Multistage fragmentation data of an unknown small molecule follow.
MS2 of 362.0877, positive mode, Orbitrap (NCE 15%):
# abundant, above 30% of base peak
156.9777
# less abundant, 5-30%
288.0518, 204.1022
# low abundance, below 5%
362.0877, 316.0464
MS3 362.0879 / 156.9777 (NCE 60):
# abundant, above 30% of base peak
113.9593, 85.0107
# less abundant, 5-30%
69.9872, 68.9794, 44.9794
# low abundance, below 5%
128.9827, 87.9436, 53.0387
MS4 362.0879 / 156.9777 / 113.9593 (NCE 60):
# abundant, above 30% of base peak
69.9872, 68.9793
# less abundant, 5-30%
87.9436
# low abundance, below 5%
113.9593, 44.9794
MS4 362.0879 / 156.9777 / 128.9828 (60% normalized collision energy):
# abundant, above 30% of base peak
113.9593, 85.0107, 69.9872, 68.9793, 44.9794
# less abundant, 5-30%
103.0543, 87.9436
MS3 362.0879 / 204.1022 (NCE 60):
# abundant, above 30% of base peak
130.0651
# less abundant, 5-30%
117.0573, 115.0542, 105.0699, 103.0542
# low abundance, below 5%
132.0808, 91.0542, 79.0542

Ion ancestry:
C18H20NO3S2+, minus C12H15NO2 gives C6H5OS2+, minus C2H3O gives C4H2S2+
C18H20NO3S2+, minus C12H15NO2 gives C6H5OS2+, minus CO gives C5H5S2+
C18H20NO3S2+, minus C6H6OS2 gives C12H14NO2+
ADDUCT: [M+H]+
FORMULA: C18H19NO3S2
CLASS: Organic acids and derivatives > Carboxylic acids and derivatives > Amino acids, peptides, and analogues
SMILES: CCOC(=O)C1Cc2ccccc2CN1C(=O)c1ccc(SC)s1
